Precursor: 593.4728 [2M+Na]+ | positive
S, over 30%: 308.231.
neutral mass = 285.2416
formula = C15H31N3O2
fragments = 308.231 C15H31N3NaO2+
instrument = Bruker timsTOF Pro 2
collision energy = 20 eV
ccs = 250.0
